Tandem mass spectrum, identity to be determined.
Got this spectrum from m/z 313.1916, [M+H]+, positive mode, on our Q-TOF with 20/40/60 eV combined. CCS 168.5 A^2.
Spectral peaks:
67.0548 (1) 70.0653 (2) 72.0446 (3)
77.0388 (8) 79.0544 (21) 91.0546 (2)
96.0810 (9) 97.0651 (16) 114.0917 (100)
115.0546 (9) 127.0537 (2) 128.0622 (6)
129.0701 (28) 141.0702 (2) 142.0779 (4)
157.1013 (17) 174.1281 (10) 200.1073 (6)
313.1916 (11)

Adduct [M+H]+ -> M = 313.1916 - 1.0073 = 312.1843 Da
Only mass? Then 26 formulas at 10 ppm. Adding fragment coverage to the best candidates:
C19H24N2O2 +1.7 ppm, 99%
C9H22F2N8O2 +3.0 ppm, 79%
C9H25FN8OS -4.1 ppm, 75%
C12H21FN8O +6.7 ppm, 98%
Parsimony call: C19H24N2O2 (+1.7 ppm, RDBE 9) beats C12H21FN8O, which covers the fragments equally but needs more heteroatom kinds.
What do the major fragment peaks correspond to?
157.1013 C12H13+, loss of C7H12N2O2
129.0701 C10H9+, loss of C9H16N2O2
114.0917 C6H12NO+, loss of C13H13NO
97.0651 C6H9O+, loss of C13H16N2O
79.0544 C6H7+, loss of C13H18N2O2
Each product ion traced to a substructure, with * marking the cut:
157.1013 *CC1CC12CCc1ccccc12
129.0701 *CC1(*)CCc2ccccc21
114.0917 *NC1CC2CCC1O2
97.0651 *C1CC2CCC1O2
Structure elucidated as C(=O)(NCC1CC12CCc1ccccc12)NC1CC2CCC1O2; its formula is C19H24N2O2.
Stereochemistry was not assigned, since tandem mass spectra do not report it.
